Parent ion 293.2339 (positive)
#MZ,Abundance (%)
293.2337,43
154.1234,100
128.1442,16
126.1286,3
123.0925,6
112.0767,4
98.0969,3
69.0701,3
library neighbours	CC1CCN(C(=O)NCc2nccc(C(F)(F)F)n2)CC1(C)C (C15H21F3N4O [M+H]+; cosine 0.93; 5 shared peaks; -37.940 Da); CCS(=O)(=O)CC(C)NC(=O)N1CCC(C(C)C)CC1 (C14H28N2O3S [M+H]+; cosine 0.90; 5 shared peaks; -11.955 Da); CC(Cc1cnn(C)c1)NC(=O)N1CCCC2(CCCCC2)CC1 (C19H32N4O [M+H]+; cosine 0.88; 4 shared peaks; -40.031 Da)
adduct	[M+H]+
candidate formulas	C16H28N4O (+1.1 ppm), C13H29FN4O2 (-2.8 ppm), C14H33N2O2P (-4.6 ppm), C9H25FN10 (+6.3 ppm); 6 CHNOPSFCl formulas within 10 ppm
formula	C16H28N4O
fragments	154.1234 C9H16NO+; 128.1442 C8H18N+; 123.0925 C7H11N2+
groups	urea; pyrazole
smiles	Cc1c(CCNC(=O)N2CCC(C)CC(C)C2)cnn1C
instrument	Bruker timsTOF Pro 2
collision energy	20 eV
ccs	172.6
